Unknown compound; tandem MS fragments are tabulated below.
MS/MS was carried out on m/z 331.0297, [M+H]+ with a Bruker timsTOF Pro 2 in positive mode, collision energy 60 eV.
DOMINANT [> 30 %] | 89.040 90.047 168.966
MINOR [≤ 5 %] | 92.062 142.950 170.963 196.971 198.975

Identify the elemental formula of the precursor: C12H16BrN2O4+. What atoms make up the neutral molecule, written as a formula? C12H15BrN2O4. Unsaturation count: 6. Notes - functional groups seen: carboxylic acid, methoxy, urea, benzene ring, aryl bromide. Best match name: 3-({[(4-bromo-2-methoxyphenyl)methyl]carbamoyl}amino)propanoic acid. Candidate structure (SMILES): N(Cc1ccc(Br)cc1OC)C(=O)NCCC(=O)O.
